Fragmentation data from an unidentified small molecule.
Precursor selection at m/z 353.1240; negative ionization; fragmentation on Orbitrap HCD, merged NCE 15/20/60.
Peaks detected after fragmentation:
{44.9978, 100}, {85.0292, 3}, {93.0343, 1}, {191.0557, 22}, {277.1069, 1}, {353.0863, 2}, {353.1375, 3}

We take [M+HCOO]-, so the intact neutral weighs 353.1240 - 44.9982 = 308.1258 Da.
Of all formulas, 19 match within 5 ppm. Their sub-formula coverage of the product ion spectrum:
C10H13FN10O 0.0 ppm, 100%
C16H20O6 -0.6 ppm, 100%
C12H17ClN8 -2.2 ppm, 100%
C13H12N10 +3.8 ppm, 100%
C16H20O6 and C13H12N10 tie on the fragments. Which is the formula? C16H20O6 (-0.6 ppm, RDBE 7).
Consistent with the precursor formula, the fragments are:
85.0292 C4H5O2-, loss of C13H16O6
44.9978 CHO2-, loss of C16H20O6
The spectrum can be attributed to 12-Methoxyvernolepin, C16H20O6, COC(=O)C(=C)C1C(O)CC2(C=C)COC(=O)C(=C)C2C1O.
Stereochemistry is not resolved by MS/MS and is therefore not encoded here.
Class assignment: Lipids and lipid-like molecules > Prenol lipids > Terpene lactones
List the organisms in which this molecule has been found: Baccharoides lasiopus
